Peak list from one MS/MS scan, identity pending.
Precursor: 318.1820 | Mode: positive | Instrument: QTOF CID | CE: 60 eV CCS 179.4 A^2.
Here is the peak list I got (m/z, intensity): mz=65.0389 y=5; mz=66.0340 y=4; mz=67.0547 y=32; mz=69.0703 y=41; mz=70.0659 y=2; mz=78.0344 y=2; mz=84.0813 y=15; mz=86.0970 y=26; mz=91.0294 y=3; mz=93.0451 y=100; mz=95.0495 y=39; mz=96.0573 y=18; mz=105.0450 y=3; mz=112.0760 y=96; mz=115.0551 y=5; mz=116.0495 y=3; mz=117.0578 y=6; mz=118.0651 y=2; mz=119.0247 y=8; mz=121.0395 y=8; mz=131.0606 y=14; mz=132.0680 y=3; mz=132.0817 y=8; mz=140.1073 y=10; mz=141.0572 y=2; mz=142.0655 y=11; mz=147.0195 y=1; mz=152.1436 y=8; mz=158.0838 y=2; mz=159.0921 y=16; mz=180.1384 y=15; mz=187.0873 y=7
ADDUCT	[M+H]+
FORMULA	C17H23N3O3
SMILES	O=C(O)c1cccc(NC2CCC(C(=O)N3CCCCC3)C2)n1
NAME	6-{[(1S,3R)-3-(piperidine-1-carbonyl)cyclopentyl]amino}pyridine-2-carboxylic acid
